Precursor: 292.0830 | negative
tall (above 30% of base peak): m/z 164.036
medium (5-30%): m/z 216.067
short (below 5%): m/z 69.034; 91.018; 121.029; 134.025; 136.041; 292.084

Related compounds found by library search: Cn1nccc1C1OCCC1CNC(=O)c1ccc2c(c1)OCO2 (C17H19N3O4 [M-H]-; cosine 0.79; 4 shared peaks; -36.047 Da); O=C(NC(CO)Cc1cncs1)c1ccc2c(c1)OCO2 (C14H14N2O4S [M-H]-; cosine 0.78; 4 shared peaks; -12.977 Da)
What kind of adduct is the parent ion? [M-H]-
Neutral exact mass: 293.0899
Elemental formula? C14H15NO6
Substructures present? carboxylic acid, amide, alcohol, benzene ring, piperidine
Give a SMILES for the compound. O=C(c1ccc2c(c1)OCO2)N1CCC(O)(C(=O)O)CC1
Instrument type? Bruker timsTOF Pro 2
Energy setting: 40 eV
CCS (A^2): 172.5
